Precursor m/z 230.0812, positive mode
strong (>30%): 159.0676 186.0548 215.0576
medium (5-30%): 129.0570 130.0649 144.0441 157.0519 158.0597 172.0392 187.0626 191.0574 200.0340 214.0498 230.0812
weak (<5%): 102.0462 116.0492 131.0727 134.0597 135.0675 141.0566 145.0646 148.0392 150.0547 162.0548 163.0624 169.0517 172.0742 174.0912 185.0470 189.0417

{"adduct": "[M+H]+", "formula": "C13H11NO3", "fragments": "215.0576 C12H9NO3+, 187.0626 C11H9NO2+, 186.0548 C11H8NO2+", "neutral_losses": "CH3 (a methyl radical) to 215.0576", "class": "Quinolines and derivatives", "smiles": "COc1ccc2c(OC)c3ccoc3nc2c1", "name": "Evolitrine", "reported_from": "Sarcomelicope argyrophylla, Drummondita calida and others", "instrument": "Orbitrap ID-X", "collision_energy": "NCE 60%"}
